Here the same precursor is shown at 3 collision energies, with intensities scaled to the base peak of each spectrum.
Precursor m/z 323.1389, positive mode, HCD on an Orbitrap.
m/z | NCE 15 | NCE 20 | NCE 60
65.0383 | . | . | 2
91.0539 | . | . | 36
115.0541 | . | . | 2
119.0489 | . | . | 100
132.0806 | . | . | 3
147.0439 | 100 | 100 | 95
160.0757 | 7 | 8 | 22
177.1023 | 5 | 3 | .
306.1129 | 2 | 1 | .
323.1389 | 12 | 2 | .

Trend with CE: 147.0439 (C9H7O2+) dominant early, 119.0489 (C8H7O+) dominant late.
1. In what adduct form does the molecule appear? [M+H]+
2. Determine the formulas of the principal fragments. 160.0757 C10H10NO+, 147.0439 C9H7O2+, 119.0489 C8H7O+, 91.0539 C7H7+
3. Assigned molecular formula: C19H18N2O3
4. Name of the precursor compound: N-(p-Coumaroyl) Serotonin
5. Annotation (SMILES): O=C(C=Cc1ccc(O)cc1)NCCc1c[nH]c2ccc(O)cc12
6. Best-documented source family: Asteraceae
